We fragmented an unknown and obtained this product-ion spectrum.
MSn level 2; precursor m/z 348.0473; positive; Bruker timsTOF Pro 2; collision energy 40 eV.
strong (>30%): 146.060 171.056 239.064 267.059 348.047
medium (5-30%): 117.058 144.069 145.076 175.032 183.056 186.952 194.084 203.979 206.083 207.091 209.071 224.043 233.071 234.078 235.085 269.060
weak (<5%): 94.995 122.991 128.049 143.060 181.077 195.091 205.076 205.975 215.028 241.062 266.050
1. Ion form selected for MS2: [M+H]+
2. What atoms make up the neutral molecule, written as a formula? C15H13N3O3S2
3. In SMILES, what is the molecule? Cc1cc(S(N)(=O)=O)sc1C(=O)Nc1ccc2ncccc2c1
